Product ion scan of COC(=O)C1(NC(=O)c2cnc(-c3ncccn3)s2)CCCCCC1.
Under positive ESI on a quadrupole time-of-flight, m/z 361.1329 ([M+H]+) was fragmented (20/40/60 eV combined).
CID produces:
strong (>30%): 164.029 [C7H6N3S+] 301.112 [C15H17N4OS+] 361.133 [C17H21N4O3S+]
medium (5-30%): 120.057 207.034 [C8H7N4OS+]
weak (<5%): 137.018 190.008 [C8H4N3OS+] 196.080 273.117 [C14H17N4S+]
